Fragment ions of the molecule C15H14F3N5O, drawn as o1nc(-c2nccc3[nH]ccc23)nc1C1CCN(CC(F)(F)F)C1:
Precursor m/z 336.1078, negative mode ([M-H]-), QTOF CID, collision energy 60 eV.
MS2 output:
68.0018 [4] 95.0250 [21] 105.0458 [13]
108.0330 [4] 122.0358 [7] 129.0329 [5]
130.0405 [6] 133.0400 [9] 136.0512 [3]
150.0671 [100] 156.0449 [15] 157.0518 [39]
160.0523 [2] 180.0585 [7] 200.0645 [5]
220.0709 [42]
CCS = 179.7
